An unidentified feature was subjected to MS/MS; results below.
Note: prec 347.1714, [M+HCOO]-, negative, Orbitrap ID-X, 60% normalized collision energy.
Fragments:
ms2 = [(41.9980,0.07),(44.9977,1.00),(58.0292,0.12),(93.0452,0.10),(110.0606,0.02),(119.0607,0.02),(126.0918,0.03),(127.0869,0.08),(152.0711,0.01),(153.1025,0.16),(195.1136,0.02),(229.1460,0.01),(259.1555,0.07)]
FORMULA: C16H22N4O2
NAME: 1-acetyl-N-[1-(pyridin-2-yl)azetidin-3-yl]piperidine-4-carboxamide
SMILES: CC(=O)N1CCC(C(=O)NC2CN(c3ccccn3)C2)CC1
